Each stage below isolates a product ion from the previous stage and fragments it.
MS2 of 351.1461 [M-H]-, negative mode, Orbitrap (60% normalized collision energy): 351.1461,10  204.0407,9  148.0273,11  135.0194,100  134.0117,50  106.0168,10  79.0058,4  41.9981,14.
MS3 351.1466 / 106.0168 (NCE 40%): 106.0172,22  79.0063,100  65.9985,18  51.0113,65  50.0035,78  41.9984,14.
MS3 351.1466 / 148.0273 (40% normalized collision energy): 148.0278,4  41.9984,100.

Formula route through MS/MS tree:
C19H19N4O3-, minus C14H17N2O2 gives C5H2N2O-
Question: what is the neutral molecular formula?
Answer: C19H20N4O3
Question: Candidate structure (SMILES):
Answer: Cc1cccc(N2CCN(C(=O)c3ccc4oc(=O)[nH]c4n3)CC2)c1C
